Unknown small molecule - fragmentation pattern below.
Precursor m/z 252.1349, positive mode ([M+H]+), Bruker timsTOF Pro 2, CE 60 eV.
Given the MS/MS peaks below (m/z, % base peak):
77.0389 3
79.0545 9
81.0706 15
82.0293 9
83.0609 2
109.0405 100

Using [M+H]+, the arithmetic 252.1349 - 1.0073 gives 251.1276 Da for M.
Entry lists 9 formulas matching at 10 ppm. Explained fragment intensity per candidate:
C9H18FN3O4 -2.0 ppm, 91%
C12H17N3O3 +2.5 ppm, 100%
C10H22NO4P -4.1 ppm, 83%
C11H22ClNO3 -4.8 ppm, 72%
Given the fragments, C12H17N3O3 is the most plausible formula (+2.5 ppm; RDBE 6).
Annotated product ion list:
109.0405 C5H5N2O+, loss of C7H13NO2
82.0293 C4H4NO+, loss of C8H14N2O2
81.0706 C6H9+, loss of C6H9N3O3
79.0545 C6H7+, loss of C6H11N3O3
77.0389 C6H5+, loss of C6H13N3O3
Portions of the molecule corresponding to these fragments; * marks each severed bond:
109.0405 *C(=O)c1cn[nH]c1C
81.0706 *C1CCC(*)CC1
79.0545 *C1CCC(*)CC1
Our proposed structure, Cc1[nH]ncc1C(=O)NC1CCC(C(=O)O)CC1, matches the formula C12H17N3O3.
